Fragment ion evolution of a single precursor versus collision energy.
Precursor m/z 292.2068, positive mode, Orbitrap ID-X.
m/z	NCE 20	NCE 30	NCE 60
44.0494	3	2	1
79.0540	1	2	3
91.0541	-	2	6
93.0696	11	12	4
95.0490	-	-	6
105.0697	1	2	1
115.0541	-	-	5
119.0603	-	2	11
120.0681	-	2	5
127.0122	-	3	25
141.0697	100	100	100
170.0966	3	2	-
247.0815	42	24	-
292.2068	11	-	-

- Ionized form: [M+H]+
- Assign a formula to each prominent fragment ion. 141.0697 C11H9+, 93.0696 C7H9+
- Anyone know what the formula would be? C21H25N
- Which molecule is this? terbinafine
- Structure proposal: CN(CC=CC#CC(C)(C)C)Cc1cccc2ccccc12
